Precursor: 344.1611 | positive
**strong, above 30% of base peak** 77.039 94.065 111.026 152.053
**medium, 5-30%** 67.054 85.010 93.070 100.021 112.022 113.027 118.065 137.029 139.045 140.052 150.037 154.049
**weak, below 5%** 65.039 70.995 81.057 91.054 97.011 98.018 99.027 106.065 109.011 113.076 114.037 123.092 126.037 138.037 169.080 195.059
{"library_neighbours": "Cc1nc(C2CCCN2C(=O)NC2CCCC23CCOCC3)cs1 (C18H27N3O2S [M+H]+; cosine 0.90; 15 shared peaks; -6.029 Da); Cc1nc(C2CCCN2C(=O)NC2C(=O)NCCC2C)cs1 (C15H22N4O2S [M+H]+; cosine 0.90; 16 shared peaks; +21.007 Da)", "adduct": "[M+H]+", "formula": "C16H23F2N3OS", "smiles": "Cc1nc(C2CCCN2C(=O)NCC2CCC(F)(F)CC2)cs1", "name": "(2R)-N-[(4,4-difluorocyclohexyl)methyl]-2-(2-methyl-1,3-thiazol-4-yl)pyrrolidine-1-carboxamide", "instrument": "Bruker timsTOF Pro 2", "collision_energy": "60 eV", "ccs": "181.9"}
